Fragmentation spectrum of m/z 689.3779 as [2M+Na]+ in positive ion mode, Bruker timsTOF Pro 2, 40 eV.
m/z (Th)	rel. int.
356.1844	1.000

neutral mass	333.1940
formula	C19H27NO4
fragments	356.1844 C19H27NNaO4+
rdbe	7
